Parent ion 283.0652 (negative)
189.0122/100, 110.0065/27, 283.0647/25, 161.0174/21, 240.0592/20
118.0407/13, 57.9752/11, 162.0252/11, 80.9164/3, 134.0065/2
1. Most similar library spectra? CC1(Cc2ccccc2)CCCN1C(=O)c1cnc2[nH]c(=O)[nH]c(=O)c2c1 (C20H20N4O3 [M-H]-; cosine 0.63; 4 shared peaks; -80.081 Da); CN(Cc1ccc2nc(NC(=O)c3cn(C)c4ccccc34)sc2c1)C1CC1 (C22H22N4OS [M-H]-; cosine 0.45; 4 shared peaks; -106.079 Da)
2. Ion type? [M-H]-
3. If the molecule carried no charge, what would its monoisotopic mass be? 284.0732
4. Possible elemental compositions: C11H10F2N4O3 (+1.3 ppm), C9H12F4N4S (+2.1 ppm), C13H16O5S (+2.2 ppm), C14H12N4OS (-2.5 ppm), C16H13ClN2O (+2.9 ppm); 18 CHNOPSFCl formulas within 5 ppm
5. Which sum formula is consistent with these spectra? C14H12N4OS
6. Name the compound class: Benzodiazines
7. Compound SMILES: Cc1ccc2[nH]c(N)nc(=O)c2c1Sc1ccncc1
8. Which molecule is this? Nolatrexed
9. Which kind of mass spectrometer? Orbitrap ID-X
10. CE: merged NCE 20/30/60
